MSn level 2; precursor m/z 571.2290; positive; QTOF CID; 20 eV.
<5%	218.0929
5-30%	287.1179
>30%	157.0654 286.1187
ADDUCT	[2M+H]+
FORMULA	C15H15N3O3
FRAGMENTS	286.1187 C15H16N3O3+, 218.0929 C11H12N3O2+, 157.0654 C11H9O+
SMILES	O=C1NCC(C(=O)NC(c2ccccc2)c2ccco2)N1
